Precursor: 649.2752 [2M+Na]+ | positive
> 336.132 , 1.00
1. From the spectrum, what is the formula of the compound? C17H19N3O3
2. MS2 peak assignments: 336.132 C17H19N3NaO3+
3. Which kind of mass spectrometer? Bruker timsTOF Pro 2
4. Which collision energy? 40 eV
5. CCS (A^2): 245.4
